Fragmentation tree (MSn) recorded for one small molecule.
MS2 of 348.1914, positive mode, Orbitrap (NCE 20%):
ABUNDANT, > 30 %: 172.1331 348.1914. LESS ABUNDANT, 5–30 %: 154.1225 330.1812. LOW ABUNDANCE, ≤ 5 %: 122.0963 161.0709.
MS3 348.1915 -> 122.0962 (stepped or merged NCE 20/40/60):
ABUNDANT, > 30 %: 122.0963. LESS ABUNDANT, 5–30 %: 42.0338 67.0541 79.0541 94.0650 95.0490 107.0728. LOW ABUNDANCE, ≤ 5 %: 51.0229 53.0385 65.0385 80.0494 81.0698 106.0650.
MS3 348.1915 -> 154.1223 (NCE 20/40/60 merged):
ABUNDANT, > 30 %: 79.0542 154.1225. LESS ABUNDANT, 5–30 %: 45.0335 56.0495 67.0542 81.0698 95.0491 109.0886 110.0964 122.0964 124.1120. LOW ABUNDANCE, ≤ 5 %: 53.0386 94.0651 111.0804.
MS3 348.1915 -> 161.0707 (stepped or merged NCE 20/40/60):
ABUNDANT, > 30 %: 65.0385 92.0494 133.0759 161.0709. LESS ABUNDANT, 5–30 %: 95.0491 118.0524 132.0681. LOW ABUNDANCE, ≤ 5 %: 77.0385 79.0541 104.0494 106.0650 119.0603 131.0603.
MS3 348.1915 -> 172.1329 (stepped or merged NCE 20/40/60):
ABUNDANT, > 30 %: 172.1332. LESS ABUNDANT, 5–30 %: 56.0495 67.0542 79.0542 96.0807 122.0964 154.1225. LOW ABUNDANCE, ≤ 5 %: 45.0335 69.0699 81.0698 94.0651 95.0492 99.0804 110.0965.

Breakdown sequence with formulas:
C18H26N3O4+ -(C10H14N2O4)-> C8H12N+
C18H26N3O4+ -(C9H10N2O3)-> C9H16NO+
C18H26N3O4+ -(C9H17NO3)-> C9H9N2O+
C18H26N3O4+ -(C9H8N2O2)-> C9H18NO2+
adduct: [M+H]+
formula: C18H25N3O4
smiles: COCC1(O)CCN(C(C)C(=O)N2CC(=O)Nc3ccccc32)CC1
